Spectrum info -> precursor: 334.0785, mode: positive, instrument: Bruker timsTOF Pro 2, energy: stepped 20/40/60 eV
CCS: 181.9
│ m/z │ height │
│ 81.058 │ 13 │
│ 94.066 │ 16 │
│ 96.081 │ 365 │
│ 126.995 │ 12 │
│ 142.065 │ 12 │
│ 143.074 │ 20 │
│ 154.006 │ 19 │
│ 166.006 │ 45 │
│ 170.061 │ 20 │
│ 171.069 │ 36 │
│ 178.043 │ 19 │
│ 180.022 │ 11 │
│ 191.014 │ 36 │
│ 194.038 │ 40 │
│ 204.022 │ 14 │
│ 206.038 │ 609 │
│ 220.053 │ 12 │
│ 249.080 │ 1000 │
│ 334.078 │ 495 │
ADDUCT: [M+H]+
NEUTRAL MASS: 333.0703
PRECURSOR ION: C16H17ClN3OS+
FORMULA: C16H16ClN3OS
RDBE: 10
SMILES: Clc1ccc2oc(C3CCN(Cc4nccs4)CC3)nc2c1
NAME: 5-chloro-2-{1-[(1,3-thiazol-2-yl)methyl]piperidin-4-yl}-1,3-benzoxazole
